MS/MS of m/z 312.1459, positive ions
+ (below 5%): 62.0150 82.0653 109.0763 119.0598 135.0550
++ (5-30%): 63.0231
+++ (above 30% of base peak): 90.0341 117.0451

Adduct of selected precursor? [M+H]+. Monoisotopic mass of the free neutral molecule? 311.1382. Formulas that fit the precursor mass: C16H17N5O2 (+1.3 ppm), C10H23Cl2N7 (-1.8 ppm), C9H22FN7S2 (+7.7 ppm); 28 CHNOPSFCl formulas within 10 ppm. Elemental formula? C16H17N5O2. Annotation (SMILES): n1c(C(=O)N2CCCC(c3noc(C)n3)C2)ccc(C#N)c1C. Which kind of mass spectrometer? Bruker timsTOF Pro 2. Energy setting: 60 eV. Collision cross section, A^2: 172.7.
